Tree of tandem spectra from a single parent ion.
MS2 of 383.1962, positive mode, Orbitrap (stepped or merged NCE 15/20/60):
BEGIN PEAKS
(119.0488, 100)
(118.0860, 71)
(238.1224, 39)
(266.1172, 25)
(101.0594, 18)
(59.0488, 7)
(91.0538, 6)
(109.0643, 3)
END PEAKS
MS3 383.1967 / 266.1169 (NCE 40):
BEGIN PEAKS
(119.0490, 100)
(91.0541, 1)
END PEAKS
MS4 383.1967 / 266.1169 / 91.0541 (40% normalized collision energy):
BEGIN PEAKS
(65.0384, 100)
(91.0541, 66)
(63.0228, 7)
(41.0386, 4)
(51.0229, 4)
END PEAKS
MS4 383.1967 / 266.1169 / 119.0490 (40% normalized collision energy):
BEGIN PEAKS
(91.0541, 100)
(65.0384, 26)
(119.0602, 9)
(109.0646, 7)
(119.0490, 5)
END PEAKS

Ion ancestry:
C22H27N2O4+, minus C5H11NO2 gives C17H16NO2+, minus C10H9NO2 gives C7H7+
C22H27N2O4+, minus C5H11NO2 gives C17H16NO2+, minus C9H9NO gives C8H7O+
{"adduct": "[M+H]+", "formula": "C22H26N2O4", "smiles": "COC(=O)CCCNC(=O)C(Cc1ccccc1)NC(=O)c1ccc(C)cc1"}
